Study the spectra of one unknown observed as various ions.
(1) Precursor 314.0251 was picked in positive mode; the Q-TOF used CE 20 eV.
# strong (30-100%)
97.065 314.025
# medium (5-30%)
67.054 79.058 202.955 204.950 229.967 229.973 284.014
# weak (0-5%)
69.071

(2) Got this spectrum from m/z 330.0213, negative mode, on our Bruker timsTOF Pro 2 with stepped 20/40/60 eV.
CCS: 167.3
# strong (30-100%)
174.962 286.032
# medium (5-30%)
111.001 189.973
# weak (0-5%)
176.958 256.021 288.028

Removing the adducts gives 331.0284 from 314.0251 as [M+H-H2O]+, 331.0286 from 330.0213 as [M-H]-.
formula: C13H14ClNO5S
fragments: from the [M+H-H2O]+ precursor, 284.014 C12H11ClNO3S+, 229.967 C8H5ClNO3S+, 202.955 C7H4ClO3S+, 97.065 C6H9O+, 67.054 C5H7+
name: 2-[(3aR,6aS)-hexahydro-1H-furo[3,4-c]pyrrole-5-sulfonyl]-4-chlorobenzoic acid
smiles: O=C(O)c1ccc(Cl)cc1S(=O)(=O)N1CC2COCC2C1
